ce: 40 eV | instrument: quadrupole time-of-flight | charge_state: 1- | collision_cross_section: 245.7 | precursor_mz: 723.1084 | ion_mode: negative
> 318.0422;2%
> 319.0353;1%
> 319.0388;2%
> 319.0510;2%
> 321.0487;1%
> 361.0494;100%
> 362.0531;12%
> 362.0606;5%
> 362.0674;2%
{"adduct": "[2M-H]-", "formula": "C16H14N2O6S"}
